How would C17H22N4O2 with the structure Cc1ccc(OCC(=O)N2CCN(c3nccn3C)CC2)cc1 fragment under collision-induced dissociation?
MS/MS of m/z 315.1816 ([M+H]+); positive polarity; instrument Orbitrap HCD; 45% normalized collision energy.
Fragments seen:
110.0709	100
167.1291	40
123.0788	21
124.0866	16
98.0709	12
121.0645	8
82.0522	7
108.0553	6
315.1821	6
122.0710	6
112.0866	5
179.1292	4
165.1134	4
93.0695	4
82.0647	4
97.0631	3
70.0648	2
98.0471	2
